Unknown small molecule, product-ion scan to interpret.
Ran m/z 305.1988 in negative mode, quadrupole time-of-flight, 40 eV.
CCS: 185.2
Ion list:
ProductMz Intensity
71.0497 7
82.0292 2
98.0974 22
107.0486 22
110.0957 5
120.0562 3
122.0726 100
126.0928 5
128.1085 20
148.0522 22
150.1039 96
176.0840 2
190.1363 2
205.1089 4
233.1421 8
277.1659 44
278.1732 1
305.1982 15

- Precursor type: [M-H]-
- Exact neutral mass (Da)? 306.2056
- Which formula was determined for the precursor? C16H25N4O2-
- For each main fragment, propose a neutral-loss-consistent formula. 277.1659 C14H21N4O2-, 150.1039 C8H12N3-, 148.0522 C7H6N3O-, 122.0726 C6H8N3-, 98.0974 C6H12N-
- What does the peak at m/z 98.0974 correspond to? C6H12N-
- What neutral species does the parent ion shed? C2H4 (ethylene) to 277.1659
- Formula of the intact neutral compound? C16H26N4O2
- What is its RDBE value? 6
- What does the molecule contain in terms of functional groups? urea; morpholine; pyrazole
- Translate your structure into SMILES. CCC1(C)CN(C(=O)Nc2cc(C3CCC3)nn2C)CCO1
